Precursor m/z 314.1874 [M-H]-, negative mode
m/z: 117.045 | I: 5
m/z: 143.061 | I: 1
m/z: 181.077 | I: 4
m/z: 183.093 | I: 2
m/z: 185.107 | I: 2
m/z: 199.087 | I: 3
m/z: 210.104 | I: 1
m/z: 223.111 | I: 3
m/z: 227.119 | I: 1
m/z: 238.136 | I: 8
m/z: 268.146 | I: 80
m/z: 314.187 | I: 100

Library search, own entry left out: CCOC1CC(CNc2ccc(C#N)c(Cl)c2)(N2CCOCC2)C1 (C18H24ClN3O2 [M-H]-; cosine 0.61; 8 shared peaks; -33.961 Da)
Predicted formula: C18H25N3O2
What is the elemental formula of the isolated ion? C18H24N3O2-
NEUTRAL_LOSSES: C2H6O (ethanol) to 268.146
IHD? 8
Write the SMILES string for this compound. c1cc(NCC2(N3CCOCC3)CC(OCC)C2)ccc1C#N
Instrument: Bruker timsTOF Pro 2
Energy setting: 20 eV
Collision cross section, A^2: 186.0
